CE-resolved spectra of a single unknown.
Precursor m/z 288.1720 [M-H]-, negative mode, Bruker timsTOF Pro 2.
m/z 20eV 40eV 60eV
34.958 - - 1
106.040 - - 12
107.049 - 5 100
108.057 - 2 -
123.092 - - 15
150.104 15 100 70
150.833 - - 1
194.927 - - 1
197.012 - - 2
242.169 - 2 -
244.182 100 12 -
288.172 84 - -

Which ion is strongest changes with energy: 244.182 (C15H22N3-) at the low end, 107.049 (C7H7O-) at the high end.
1. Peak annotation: 244.182 C15H22N3-, 150.104 C8H12N3-, 123.092 C7H11N2-, 107.049 C7H7O-, 106.040 C5H4N3-
2. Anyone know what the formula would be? C16H23N3O2
3. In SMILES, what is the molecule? CCCCc1cc(N2CC(C(=O)O)C(C3CC3)C2)ncn1
